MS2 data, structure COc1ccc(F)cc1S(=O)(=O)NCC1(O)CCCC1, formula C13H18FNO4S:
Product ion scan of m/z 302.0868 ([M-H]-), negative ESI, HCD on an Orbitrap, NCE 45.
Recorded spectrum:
64.9697 2.1 HO2S-,
95.0297 10.9 C6H4F-,
125.0277 12.4,
125.0402 9.0,
126.0117 2.6,
158.9915 3.6,
174.9864 2.2,
189.0020 10.7,
204.0128 100.0,
302.0863 7.4 C13H17FNO4S-
